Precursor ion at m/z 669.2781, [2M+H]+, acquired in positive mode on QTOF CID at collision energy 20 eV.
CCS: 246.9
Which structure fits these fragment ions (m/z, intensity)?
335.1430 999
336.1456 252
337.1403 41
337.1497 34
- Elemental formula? C17H22N2O3S
